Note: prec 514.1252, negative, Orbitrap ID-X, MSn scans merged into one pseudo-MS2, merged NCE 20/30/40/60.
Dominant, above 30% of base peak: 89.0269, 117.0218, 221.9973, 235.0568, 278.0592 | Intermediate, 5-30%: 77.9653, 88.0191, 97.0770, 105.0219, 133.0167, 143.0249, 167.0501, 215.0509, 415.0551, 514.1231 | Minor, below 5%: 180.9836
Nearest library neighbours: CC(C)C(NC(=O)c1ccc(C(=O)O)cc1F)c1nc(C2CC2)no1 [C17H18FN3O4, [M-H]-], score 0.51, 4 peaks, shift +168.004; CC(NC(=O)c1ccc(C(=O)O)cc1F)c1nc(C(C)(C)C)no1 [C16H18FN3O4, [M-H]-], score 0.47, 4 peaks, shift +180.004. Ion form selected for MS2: [M-H]-. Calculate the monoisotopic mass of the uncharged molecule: 515.1326. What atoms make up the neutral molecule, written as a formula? C25H23F2N3O5S. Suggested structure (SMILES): c1(OC(F)F)ccc(-c2cccc(Oc3ccc(C#N)cc3S(=O)(=O)NC(=O)NC(C)(C)C)c2)cc1.
